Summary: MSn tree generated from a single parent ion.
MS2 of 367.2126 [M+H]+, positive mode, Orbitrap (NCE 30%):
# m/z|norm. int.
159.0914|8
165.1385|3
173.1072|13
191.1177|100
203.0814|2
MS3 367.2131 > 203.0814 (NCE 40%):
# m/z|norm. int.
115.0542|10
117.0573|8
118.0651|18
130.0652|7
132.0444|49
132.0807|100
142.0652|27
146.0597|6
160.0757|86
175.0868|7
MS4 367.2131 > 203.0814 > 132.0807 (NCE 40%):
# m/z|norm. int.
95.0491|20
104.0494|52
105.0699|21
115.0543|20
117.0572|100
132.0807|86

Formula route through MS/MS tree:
C21H27N4O2+ -(C10H16N2)-> C11H11N2O2+ -(C2HNO2)-> C9H10N+
Which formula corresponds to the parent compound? C21H26N4O2
SMILES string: Cn1cc(C(=O)NCCC2C(=O)Nc3ccccc32)c(C2CCCCC2)n1
